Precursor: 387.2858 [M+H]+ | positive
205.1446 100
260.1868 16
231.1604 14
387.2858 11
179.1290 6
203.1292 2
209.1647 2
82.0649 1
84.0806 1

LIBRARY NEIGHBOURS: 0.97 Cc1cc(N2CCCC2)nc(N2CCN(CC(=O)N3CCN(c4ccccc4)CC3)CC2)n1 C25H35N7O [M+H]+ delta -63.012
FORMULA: C21H34N6O
SMILES: Cc1nc(N2CCCC2)cc(N2CCN(CC(=O)N3CCCCCC3)CC2)n1
INSTRUMENT: Orbitrap ID-X
COLLISION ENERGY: NCE 45%
